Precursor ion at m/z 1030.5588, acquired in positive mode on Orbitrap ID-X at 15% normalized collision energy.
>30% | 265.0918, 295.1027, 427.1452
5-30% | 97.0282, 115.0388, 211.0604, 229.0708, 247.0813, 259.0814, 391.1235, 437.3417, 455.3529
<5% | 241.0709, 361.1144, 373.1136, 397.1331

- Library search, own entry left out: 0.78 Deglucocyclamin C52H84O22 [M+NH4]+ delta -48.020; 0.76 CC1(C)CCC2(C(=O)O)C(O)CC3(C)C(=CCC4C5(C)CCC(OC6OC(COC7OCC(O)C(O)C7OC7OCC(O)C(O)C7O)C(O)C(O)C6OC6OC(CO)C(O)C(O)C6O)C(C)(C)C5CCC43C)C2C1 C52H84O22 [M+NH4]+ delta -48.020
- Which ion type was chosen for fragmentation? [M+NH4]+
- Enter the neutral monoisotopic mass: 1012.5243
- what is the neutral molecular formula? C51H80O20
- Likely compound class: Lipids and lipid-like molecules > Prenol lipids > Terpene glycosides
- Annotated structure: C=C1CCC2(C(=O)O)CCC3(C)C(=CCC4C5(C)CCC(OC6OC(COC7OCC(O)C(OC8OCC(O)C(O)C8O)C7O)C(OC7OCC(O)C(O)C7O)C(O)C6O)C(C)(C)C5CCC43C)C2C1C
